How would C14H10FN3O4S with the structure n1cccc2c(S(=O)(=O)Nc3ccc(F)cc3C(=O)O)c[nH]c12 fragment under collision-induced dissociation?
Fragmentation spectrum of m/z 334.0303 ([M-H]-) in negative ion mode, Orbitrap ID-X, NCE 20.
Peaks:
m/z | 117.045 | 152.015 | 154.030 | 199.067 | 215.977 | 226.078 | 254.073 | 290.040 | 334.030
int | 0.05 | 0.04 | 0.05 | 0.03 | 0.47 | 0.11 | 0.10 | 1.00 | 0.92
ann | C7H5N2- | - | C7H5FNO2- | - | - | - | - | C13H9FN3O2S- | C14H9FN3O4S-
